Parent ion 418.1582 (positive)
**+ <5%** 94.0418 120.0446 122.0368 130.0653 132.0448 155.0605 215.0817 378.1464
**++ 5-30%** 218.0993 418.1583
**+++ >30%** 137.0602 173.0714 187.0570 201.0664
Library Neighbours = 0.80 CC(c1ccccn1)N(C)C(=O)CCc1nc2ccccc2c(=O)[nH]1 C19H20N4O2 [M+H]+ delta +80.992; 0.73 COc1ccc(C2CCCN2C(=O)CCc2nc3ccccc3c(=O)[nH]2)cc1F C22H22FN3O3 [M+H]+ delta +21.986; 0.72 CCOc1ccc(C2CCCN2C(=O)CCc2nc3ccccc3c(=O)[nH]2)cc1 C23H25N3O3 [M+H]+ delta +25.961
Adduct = [M+H]+
Neutral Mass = 417.1500
Candidate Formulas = C21H21F2N3O4 (+2.2 ppm), C13H25F6N3O3S (-2.8 ppm), C14H24N7O6P (-3.9 ppm); 155 CHNOPSFCl formulas within 10 ppm
Formula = C21H21F2N3O4
Precursor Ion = C21H22F2N3O4+
Smiles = COc1cc(CN(C)C(=O)CCc2nc3ccccc3c(=O)[nH]2)ccc1OC(F)F
Instrument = Bruker timsTOF Pro 2
Collision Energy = 20/40/60 eV combined
Ccs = 195.5
